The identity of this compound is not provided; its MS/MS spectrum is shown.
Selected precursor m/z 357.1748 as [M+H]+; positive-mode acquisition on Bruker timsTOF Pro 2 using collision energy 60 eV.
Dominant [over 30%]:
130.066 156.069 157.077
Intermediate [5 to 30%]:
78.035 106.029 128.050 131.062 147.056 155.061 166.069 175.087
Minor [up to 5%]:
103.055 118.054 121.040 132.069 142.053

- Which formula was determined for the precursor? C19H25N4OS+
- Formula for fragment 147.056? C8H7N2O+
- Determine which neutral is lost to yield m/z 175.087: C9H14N2S
- Which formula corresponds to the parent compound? C19H24N4OS
- Enter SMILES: O=C(NCCc1nc2c(s1)CCCC2)c1cccnc1N1CCCC1
